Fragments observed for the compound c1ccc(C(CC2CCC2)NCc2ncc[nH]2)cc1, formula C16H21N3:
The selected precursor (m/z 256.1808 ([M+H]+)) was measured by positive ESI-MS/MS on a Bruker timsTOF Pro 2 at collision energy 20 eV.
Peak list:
81.046 36 C4H5N2+
81.071 13 C6H9+
91.055 100 C7H7+
98.072 37 C4H8N3+
117.071 20 C9H9+
159.118 13 C12H15+
239.155 6 C16H19N2+
